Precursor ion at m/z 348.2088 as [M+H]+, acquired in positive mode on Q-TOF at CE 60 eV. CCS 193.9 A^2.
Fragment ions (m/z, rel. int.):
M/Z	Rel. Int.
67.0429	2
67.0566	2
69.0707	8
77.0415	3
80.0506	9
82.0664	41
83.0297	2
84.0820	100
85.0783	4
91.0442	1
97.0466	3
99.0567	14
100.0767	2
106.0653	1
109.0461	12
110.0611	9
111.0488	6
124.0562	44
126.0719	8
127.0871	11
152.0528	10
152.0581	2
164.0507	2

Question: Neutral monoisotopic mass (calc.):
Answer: 347.2009
Question: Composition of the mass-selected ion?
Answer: C19H27FN3O2+
Question: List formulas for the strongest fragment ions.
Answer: 152.0528 C8H7FNO+, 127.0871 C6H11N2O+, 124.0562 C7H7FN+, 109.0461 C7H6F+, 99.0567 C4H7N2O+, 84.0820 C5H10N+, 82.0664 C5H8N+, 69.0707 C5H9+
Question: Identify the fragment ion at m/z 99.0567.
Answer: C4H7N2O+
Question: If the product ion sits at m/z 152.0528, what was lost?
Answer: C11H20N2O
Question: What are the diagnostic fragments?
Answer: 109.0461 = fluorobenzyl, 84.0820 = tetrahydropyridinium (piperidine type), 69.0707 = prenyl cation
Question: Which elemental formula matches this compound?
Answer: C19H26FN3O2
Question: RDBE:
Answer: 8
Question: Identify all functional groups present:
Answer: amide, tertiary amine, benzene ring, piperidine, aryl fluoride, prenyl
Question: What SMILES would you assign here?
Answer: CC(C)=CCN1CCC(NC(=O)C(=O)Nc2ccc(C)c(F)c2)CC1
